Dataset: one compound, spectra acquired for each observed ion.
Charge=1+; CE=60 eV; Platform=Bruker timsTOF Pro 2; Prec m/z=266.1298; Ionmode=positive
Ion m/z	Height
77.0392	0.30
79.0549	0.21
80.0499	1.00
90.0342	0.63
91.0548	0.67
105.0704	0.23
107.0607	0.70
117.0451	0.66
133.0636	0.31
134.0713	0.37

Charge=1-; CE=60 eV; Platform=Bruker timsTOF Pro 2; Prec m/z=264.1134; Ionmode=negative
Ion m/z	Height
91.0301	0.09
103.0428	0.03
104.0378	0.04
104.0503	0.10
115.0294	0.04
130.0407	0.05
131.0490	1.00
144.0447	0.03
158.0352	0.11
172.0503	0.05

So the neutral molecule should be 265.1225 from 266.1298 as [M+H]+, 265.1207 from 264.1134 as [M-H]-.
formula	C16H15N3O
fragments	from the [M+H]+ precursor, 134.0713 C7H8N3+, 133.0636 C9H9O+, 117.0451 C7H5N2+, 91.0548 C7H7+, 77.0392 C6H5+
smiles	O=C(CCc1ccccc1)Nc1cccc2cn[nH]c12
